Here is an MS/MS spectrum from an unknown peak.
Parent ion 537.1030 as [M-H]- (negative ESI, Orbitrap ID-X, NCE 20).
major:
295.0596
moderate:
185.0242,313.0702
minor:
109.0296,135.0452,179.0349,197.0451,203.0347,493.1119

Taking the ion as [M-H]-, the neutral mass is 537.1030 + 1.0073 = 538.1103 Da.
Within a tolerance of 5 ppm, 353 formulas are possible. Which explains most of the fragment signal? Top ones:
C22H23ClN4O10 0.0 ppm, 100%
C21H23N4O11P +0.3 ppm, 100%
C19H26N2O14S -0.4 ppm, 100%
C26H17F3N4O6 +0.5 ppm, 100%
C27H22O12 -1.6 ppm, 100%
Tie-break: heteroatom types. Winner C27H22O12 (-1.6 ppm, RDBE 17); runner-up C22H23ClN4O10 needs more element kinds.
Explained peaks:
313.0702 C17H13O6-, loss of C10H8O6
295.0596 C17H11O5-, loss of C10H10O7
197.0451 C9H9O5-, loss of C18H12O7
185.0242 C11H5O3-, loss of C16H16O9
109.0296 C6H5O2-, loss of C21H16O10
Which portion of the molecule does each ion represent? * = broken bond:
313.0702 *C=Cc1ccc(O)c2c1C(C(=O)O)C(c1ccc(O)c(O)c1)O2
197.0451 *OC(Cc1ccc(O)c(O)c1)C(=O)O
Identification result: Lithospermic acid (C27H22O12) with SMILES C1(C(=O)O)c2c(C=CC(=O)OC(Cc3ccc(O)c(O)c3)C(=O)O)ccc(O)c2OC1c1ccc(O)c(O)c1.
npclassifier: Shikimates and Phenylpropanoids; Lignans
